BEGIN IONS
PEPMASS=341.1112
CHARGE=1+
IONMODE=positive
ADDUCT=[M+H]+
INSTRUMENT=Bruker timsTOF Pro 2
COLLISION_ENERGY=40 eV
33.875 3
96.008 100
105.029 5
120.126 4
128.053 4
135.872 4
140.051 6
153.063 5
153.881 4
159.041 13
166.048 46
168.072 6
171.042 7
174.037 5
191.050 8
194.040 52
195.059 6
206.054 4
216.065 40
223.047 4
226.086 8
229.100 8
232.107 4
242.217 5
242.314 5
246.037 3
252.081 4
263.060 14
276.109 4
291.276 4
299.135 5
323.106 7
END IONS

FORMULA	C16H15F3N2O3
SMILES	CC1COC(c2cccc(C(F)(F)F)c2)CN1C(=O)c1ccon1
